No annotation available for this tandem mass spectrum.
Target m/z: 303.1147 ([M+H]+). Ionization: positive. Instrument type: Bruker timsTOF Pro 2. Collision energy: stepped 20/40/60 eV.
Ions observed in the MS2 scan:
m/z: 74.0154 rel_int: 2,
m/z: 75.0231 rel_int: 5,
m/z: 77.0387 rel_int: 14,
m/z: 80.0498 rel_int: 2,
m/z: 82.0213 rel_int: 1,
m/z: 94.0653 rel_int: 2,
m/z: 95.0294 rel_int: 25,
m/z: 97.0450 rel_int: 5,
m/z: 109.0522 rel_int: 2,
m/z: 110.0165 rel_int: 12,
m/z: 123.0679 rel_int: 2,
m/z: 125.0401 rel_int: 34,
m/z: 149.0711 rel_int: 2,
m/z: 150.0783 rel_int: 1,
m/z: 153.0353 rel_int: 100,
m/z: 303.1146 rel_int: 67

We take [M+H]+, so the intact neutral weighs 303.1147 - 1.0073 = 302.1074 Da.
Of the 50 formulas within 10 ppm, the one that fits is C16H15FN2O3 (+2.5 ppm, RDBE 10).
Consistent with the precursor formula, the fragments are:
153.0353 C8H6FO2+, loss of C8H10N2O
125.0401 C7H6FO+, loss of C9H10N2O2
110.0165 C6H3FO+, loss of C10H13N2O2
95.0294 C6H4F+, loss of C10H12N2O3
77.0387 C6H5+, loss of C10H11FN2O3; phenyl
Structural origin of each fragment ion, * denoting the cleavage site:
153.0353 *C(=O)c1ccc(F)c(OC)c1
125.0401 *c1ccc(F)c(OC)c1
110.0165 *Oc1cc(*)ccc1F
95.0294 *c1ccc(F)c(*)c1
In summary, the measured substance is COc1cc(C(=O)N2CCOc3ncc(C)cc32)ccc1F, of composition C16H15FN2O3.
